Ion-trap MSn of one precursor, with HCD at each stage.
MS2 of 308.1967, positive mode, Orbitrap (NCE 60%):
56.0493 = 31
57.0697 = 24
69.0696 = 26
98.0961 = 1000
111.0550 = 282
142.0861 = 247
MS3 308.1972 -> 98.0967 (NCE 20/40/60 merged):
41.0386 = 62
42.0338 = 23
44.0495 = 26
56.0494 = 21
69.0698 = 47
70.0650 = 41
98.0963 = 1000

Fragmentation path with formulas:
C16H26N3O3+ -(C10H14N2O3)-> C6H12N+
What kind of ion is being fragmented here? [M+H]+. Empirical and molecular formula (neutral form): C16H25N3O3. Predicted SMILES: Cc1ccc(OCC2CCN(C(=O)OC(C)(C)C)CC2)nn1.
